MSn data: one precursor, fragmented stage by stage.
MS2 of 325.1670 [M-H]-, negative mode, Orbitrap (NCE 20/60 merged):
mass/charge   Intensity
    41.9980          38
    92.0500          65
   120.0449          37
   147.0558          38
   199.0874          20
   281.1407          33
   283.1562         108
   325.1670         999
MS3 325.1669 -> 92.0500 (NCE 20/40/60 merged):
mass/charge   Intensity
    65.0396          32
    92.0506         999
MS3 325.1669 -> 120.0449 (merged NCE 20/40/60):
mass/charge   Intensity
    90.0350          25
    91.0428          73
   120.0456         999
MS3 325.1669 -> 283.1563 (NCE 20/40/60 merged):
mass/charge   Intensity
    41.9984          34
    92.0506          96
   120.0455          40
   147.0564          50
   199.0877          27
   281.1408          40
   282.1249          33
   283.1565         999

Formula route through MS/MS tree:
C18H21N4O2- -(C12H15N3O2)-> C6H6N-
C18H21N4O2- -(C11H15N3O)-> C7H6NO-
C18H21N4O2- -(C2H2O)-> C16H19N4O-
1. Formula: C18H22N4O2
2. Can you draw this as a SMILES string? CC(=O)Nc1ccc(C(=O)N2CCCC(c3cnn(C)c3)C2)cc1
